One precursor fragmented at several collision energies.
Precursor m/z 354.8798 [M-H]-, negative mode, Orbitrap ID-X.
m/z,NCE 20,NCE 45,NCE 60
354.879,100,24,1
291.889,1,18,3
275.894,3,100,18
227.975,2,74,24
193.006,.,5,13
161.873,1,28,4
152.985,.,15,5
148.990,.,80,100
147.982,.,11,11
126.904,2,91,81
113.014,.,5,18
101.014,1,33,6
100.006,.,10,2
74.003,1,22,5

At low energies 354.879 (C8H5ClIN2O2S-) dominates the spectrum; 148.990 (C7H2ClN2-) does so at high energies.
FRAGMENTS: 275.894 C7H2ClIN2-; 227.975 C8H5ClN2O2S-; 193.006 C8H5N2O2S-; 148.990 C7H2ClN2-; 147.982 C7HClN2-; 126.904 I-; 113.014 C7HN2-
FORMULA: C8H6ClIN2O2S
SMILES: CS(=O)(=O)c1nc2cc(I)c(Cl)cc2[nH]1
